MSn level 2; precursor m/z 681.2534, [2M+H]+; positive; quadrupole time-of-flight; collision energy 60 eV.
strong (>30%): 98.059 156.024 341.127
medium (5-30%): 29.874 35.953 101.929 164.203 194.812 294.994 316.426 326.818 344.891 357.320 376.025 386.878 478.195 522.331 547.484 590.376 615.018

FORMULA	C16H18F2N2O4
SMILES	CCOC(=O)c1cc(F)c(F)cc1NC(=O)C1CCN(C(C)=O)C1
